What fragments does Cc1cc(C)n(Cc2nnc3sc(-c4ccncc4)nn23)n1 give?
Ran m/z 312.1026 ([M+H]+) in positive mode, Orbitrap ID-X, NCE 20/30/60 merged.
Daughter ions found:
- SMALL: 122.0056
- MEDIUM: 56.9791 109.0758 [C6H9N2+]
- LARGE: 83.9899 216.0339 [C9H6N5S+] 312.1028 [C14H14N7S+]
